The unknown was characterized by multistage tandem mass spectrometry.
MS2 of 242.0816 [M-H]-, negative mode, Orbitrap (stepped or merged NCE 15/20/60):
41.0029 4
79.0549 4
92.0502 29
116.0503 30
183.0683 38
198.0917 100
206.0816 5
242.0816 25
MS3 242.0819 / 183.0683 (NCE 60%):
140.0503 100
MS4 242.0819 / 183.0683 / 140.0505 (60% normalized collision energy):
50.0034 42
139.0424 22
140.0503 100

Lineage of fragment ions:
C14H12NO3-, minus C2H3O2 gives C12H9NO-, minus C2H3O gives C10H6N-
{"formula": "C14H13NO3", "smiles": "Cc1cc(=O)n(-c2ccccc2)c(C)c1C(=O)O", "name": "2,4-dimethyl-6-oxo-1-phenyl-1,6-dihydropyridine-3-carboxylic acid"}
